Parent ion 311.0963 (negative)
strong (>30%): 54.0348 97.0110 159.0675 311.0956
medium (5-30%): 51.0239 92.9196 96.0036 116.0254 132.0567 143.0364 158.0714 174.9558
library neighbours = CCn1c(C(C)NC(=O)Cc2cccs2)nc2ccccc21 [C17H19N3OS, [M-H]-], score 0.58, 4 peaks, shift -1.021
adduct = [M-H]-
neutral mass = 312.1045
candidate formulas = C11H16F4N4S (+1.3 ppm), C18H17ClN2O (+2.0 ppm), C16H16N4OS (-2.9 ppm), C16H22ClO2P (-3.3 ppm); 26 CHNOPSFCl formulas within 5 ppm
formula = C16H16N4OS
fragments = 158.0714 C9H8N3-; 132.0567 C7H6N3-; 116.0254 C6H2N3-; 97.0110 C5H5S-; 96.0036 C5H4S-; 54.0348 C3H4N-
smiles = Cn1nc(-c2ccncc2)cc1CNC(=O)Cc1cccs1
instrument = Orbitrap ID-X, MSn scans merged into one pseudo-MS2
collision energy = merged NCE 20/30/40/60
